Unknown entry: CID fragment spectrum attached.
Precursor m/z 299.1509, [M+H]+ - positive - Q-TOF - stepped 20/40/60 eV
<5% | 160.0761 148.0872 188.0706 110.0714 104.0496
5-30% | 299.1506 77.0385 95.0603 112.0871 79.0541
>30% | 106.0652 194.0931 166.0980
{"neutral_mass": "298.1430", "precursor_ion": "C16H19N4O2+", "formula": "C16H18N4O2", "rdbe": "10", "smiles": "C(=O)(Nc1c(C)n[nH]c1C)C1CC(=O)N(c2ccccc2)C1"}
